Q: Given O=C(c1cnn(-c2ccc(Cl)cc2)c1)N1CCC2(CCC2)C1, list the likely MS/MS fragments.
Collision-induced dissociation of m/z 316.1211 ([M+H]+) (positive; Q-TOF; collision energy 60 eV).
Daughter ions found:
TALL, over 30% at m/z 111.0004 [C6H4Cl+]; 142.0536; 150.0113; 205.0172 [C10H6ClN2O+].
MEDIUM, 5 to 30% at m/z 114.0346; 123.0003; 138.0112; 149.0155; 163.0062; 177.0223 [C9H6ClN2+]; 178.0062; 179.0029.
CCS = 180.6
